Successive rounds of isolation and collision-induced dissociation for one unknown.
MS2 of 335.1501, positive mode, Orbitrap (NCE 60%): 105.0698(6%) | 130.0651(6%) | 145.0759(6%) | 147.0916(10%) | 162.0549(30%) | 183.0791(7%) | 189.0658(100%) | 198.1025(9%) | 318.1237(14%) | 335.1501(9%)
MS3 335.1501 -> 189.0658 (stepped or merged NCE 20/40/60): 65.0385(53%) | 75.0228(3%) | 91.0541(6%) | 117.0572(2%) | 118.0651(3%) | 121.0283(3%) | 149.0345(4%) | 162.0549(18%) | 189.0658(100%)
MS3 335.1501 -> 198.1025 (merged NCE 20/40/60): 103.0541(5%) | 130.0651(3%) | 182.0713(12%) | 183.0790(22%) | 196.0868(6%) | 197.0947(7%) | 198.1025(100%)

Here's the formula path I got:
C19H19N4O2+ -(C7H7NO2)-> C12H12N3+
ADDUCT	[M+H]+
FORMULA	C19H18N4O2
SMILES	Cc1cc(C)cc(Nc2nccc(Nc3ccc(C(=O)O)cc3)n2)c1
